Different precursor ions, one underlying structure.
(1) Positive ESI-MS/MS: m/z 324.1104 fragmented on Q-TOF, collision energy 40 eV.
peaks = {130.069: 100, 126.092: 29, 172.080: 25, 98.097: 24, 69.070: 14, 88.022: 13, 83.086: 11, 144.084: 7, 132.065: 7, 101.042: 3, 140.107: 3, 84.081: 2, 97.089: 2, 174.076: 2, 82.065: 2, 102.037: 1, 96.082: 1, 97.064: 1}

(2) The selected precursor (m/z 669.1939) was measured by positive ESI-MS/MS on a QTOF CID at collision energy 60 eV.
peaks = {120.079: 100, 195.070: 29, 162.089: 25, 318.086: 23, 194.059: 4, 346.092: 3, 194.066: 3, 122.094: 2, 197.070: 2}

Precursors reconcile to 323.1031 from 324.1104 as [M+H]+; 323.1023 from 669.1939 as [2M+Na]+.
formula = C11H16F3N5OS
fragments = from the [M+H]+ precursor, 172.080 C8H14NOS+; 130.069 C6H12NS+; 126.092 C7H12NO+; 98.097 C6H12N+; 69.070 C5H9+
smiles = CC1CCN(C(=O)CSc2nnnn2CC(F)(F)F)CC1
